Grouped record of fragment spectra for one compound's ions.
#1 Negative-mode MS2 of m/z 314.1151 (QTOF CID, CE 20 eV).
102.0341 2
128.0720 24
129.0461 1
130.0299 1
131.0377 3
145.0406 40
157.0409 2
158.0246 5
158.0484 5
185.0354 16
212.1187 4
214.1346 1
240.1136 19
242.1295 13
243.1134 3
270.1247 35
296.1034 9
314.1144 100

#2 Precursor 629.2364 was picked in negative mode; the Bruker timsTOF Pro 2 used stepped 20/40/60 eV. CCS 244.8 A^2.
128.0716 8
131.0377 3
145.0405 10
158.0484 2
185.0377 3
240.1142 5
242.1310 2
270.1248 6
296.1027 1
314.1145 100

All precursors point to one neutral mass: 315.1224 from 314.1151 as [M-H]-, 315.1218 from 629.2364 as [2M-H]-.
Q: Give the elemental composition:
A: C16H17N3O4
Q: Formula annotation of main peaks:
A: from the [M-H]- precursor, 270.1247 C15H16N3O2-; 240.1136 C14H14N3O-; 185.0354 C10H5N2O2-; 145.0406 C8H5N2O-; 128.0720 C6H10NO2-
Q: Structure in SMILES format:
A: C(C(=O)N1CCCCC1C(=O)O)n1ncc(=O)c2ccccc21
Q: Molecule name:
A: (2R)-1-[2-(4-oxo-1,4-dihydrocinnolin-1-yl)acetyl]piperidine-2-carboxylic acid
